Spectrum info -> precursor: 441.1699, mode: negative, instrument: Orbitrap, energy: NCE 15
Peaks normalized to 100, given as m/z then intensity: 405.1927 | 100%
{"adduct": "[M+Cl]-", "formula": "C23H26N4O3", "precursor_ion": "C23H26ClN4O3-", "fragments": "405.1927 C23H25N4O3-", "smiles": "O=C(Nc1ccc(C(=O)N2CCCC2)cc1)C(=O)N1CCN(c2ccccc2)CC1"}
